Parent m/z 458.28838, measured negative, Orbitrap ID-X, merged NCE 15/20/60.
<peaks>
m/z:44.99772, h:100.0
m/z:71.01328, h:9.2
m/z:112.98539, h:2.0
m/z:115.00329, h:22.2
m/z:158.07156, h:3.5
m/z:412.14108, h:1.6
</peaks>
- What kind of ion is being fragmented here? [M+HCOO]-
- Neutral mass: 413.2903
- Molecular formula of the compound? C22H35N7O
- Detected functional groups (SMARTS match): amide, piperidine, pyrazole, pyrimidine
- 2D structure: C1CC(CCC(=O)NCc2c(C)nn(C)c2C)CCN1c1cc(NCCC)ncn1
